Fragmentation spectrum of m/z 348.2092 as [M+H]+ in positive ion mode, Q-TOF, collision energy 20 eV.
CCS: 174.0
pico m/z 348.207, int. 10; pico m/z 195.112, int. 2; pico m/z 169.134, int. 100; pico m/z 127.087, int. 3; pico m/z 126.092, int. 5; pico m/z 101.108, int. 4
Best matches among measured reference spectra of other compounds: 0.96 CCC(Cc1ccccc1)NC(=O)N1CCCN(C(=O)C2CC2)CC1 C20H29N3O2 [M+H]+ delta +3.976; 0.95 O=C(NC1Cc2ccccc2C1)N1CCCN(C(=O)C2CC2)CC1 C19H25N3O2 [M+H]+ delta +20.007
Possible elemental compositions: C18H31ClFNO2 (-2.3 ppm), C19H26FN3O2 (+2.9 ppm), C14H26F5N3O (+6.7 ppm), C14H24F3N7 (-7.5 ppm), C16H27F6N (-8.2 ppm); 28 CHNOPSFCl formulas within 10 ppm
Q: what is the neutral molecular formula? C19H26FN3O2
Main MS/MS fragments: 169.134 C9H17N2O+, 126.092 C7H12NO+, 101.108 C5H13N2+
What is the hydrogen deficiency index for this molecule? 8
Structural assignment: CC(Cc1ccccc1F)NC(=O)N1CCCN(C(=O)C2CC2)CC1
